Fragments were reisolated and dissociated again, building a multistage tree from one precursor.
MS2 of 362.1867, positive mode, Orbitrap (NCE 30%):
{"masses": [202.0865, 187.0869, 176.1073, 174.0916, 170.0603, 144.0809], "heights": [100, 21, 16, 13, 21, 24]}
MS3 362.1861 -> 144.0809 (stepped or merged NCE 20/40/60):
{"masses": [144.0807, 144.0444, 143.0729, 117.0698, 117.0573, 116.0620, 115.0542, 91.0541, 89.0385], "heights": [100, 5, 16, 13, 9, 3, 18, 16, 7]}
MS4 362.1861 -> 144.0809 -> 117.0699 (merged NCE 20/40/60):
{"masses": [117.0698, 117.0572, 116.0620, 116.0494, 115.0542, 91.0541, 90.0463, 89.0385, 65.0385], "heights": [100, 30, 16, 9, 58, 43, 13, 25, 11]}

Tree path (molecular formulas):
C22H24N3O2+ -(C12H14N2O2)-> C10H10N+ -(CHN)-> C9H9+
{"adduct": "[M+H]+", "formula": "C22H23N3O2", "smiles": "COCCn1c(C(=O)NCCc2c[nH]c3ccccc23)cc2ccccc21"}
